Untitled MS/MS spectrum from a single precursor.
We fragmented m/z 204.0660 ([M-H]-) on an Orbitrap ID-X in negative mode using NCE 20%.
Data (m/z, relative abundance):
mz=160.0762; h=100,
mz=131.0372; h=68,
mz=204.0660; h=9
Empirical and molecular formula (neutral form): C11H11NO3
What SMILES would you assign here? CCOc1cccc2[nH]c(C(=O)O)cc12
